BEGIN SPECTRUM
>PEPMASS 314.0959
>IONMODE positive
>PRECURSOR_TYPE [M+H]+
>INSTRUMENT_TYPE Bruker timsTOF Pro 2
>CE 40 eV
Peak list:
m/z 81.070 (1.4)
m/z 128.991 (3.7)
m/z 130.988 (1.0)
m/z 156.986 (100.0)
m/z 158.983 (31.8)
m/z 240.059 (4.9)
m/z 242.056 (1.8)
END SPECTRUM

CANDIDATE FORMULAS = C15H17ClFNO3 (+1.7 ppm), C9H15N9S2 (-1.8 ppm), C8H19N5O4S2 (+2.5 ppm), C10H18Cl2FN5O (+4.4 ppm), C9H12FN9OS (+5.3 ppm); 52 CHNOPSFCl formulas within 10 ppm
FORMULA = C15H17ClFNO3
FRAGMENTS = 240.059 C12H12ClFNO+, 156.986 C7H3ClFO+, 128.991 C6H3ClF+
SMILES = COC(=O)CC1CCCCN1C(=O)c1cc(Cl)ccc1F
NAME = methyl 2-[1-(5-chloro-2-fluorobenzoyl)piperidin-2-yl]acetate
